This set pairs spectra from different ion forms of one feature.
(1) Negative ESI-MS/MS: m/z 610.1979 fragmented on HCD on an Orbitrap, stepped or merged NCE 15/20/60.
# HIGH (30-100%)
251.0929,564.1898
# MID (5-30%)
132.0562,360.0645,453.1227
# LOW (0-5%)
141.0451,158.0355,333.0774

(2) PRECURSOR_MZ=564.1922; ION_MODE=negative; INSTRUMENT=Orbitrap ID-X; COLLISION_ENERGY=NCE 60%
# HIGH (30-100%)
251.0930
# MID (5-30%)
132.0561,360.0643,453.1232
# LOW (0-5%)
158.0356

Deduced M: 565.1997 from 610.1979 as [M+HCOO]-, 565.1995 from 564.1922 as [M-H]-.
Formula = C31H28ClN7O2
Fragments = from the [M-H]- precursor, 453.1232 C25H18ClN6O-
Smiles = CN(C)CC=CC(=O)Nc1ccc(C(=O)Nc2cccc(Nc3ncc(Cl)c(-c4c[nH]c5ccccc45)n3)c2)cc1
Name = THZ1
